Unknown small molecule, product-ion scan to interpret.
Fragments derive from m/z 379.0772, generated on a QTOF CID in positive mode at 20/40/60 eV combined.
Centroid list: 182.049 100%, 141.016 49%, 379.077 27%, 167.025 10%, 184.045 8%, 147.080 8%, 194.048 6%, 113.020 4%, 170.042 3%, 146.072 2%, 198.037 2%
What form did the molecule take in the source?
[M+H]+
Formula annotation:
C17H13ClF2N4O2
Structural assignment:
Cn1c(NC(=O)CNC(=O)c2ccc(F)cc2F)nc2cc(Cl)ccc21
